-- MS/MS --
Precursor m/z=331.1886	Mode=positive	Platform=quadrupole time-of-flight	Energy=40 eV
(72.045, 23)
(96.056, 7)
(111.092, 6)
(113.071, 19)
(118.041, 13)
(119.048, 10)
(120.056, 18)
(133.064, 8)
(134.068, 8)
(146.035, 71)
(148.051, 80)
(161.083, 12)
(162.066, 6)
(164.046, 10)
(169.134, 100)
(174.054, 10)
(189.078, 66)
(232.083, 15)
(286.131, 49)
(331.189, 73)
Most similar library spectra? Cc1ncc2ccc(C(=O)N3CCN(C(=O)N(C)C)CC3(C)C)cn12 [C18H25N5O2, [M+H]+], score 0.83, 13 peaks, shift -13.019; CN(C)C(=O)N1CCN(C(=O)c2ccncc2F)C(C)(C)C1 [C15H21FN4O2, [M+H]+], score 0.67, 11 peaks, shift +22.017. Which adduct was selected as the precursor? [M+H]+. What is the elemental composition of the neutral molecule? C16H22N6O2. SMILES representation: c1c(C(=O)N2CCN(C(=O)N(C)C)CC2(C)C)ccc2nncn12.
